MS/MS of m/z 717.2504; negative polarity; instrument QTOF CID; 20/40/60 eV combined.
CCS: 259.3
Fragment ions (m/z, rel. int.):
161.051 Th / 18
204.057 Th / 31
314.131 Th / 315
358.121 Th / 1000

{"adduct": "[2M-H]-", "neutral_mass": "359.1281", "formula": "C18H18FN3O4", "precursor_ion": "C36H35F2N6O8-", "smiles": "O=C(c1cc(-c2ccc(F)cc2)[nH]n1)N1CC2COCCC2(C(=O)O)C1", "name": "(3aS,7aS)-2-[5-(4-fluorophenyl)-1H-pyrazole-3-carbonyl]-octahydropyrano[3,4-c]pyrrole-7a-carboxylic acid"}
